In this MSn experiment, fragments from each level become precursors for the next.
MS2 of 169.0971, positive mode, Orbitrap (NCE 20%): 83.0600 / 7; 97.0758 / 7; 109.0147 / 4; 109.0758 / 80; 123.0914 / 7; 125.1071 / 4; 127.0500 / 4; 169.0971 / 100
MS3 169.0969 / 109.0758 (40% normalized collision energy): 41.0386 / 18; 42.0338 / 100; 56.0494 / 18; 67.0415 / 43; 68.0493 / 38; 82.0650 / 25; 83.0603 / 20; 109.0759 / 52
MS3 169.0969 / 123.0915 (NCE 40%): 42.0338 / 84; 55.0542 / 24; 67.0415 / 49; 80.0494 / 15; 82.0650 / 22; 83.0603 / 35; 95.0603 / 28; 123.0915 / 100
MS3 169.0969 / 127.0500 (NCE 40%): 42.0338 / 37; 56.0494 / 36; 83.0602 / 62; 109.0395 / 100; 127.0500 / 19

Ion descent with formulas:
C8H13N2O2+, minus C2H4O2 gives C6H9N2+
C8H13N2O2+, minus CH2O2 gives C7H11N2+
C8H13N2O2+, minus C3H6 gives C5H7N2O2+
1. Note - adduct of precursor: [M+H]+
2. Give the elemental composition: C8H12N2O2
3. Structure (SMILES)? CC(CC(=O)O)c1cnn(C)c1
